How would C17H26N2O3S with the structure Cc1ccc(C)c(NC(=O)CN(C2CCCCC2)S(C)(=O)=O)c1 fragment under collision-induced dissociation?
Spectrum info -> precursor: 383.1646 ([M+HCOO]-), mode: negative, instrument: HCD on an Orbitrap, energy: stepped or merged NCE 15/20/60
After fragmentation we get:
44.9977	4
63.9619	10	O2S-
78.9853	20	CH3O2S-
120.0814	26	C8H10N-
216.0696	10	C9H14NO3S-
259.1814	52	C16H23N2O-
337.1590	100	C17H25N2O3S-
